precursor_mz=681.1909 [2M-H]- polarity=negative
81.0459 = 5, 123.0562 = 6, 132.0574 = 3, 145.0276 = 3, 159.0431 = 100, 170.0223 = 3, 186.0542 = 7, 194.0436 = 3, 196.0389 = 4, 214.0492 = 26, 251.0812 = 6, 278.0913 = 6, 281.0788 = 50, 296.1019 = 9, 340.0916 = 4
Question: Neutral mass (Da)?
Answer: 341.0987
Question: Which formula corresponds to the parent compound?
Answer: C15H14F3N3O3
Question: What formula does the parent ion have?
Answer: C30H27F6N6O6-
Question: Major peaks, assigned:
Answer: 296.1019 C14H13F3N3O-, 278.0913 C14H11F3N3-, 159.0431 C8H6F3-, 123.0562 C6H7N2O-, 81.0459 C4H5N2-
Question: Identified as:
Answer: 2-[1-(1-methyl-1H-pyrazol-5-yl)-N-{[4-(trifluoromethyl)phenyl]methyl}formamido]acetic acid
Question: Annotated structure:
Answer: Cn1nccc1C(=O)N(CC(=O)O)Cc1ccc(C(F)(F)F)cc1
Question: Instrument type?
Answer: Bruker timsTOF Pro 2
Question: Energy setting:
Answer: 60 eV
Question: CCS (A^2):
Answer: 249.9
